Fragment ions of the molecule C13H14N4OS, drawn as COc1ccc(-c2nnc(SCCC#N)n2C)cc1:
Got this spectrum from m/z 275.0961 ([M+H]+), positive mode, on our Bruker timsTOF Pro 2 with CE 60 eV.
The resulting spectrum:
179.052	33
178.044	100
152.028	21
148.076	17
134.061	44
133.053	42
133.041	18
123.014	20
119.061	14
109.045	33
92.026	20
77.039	24
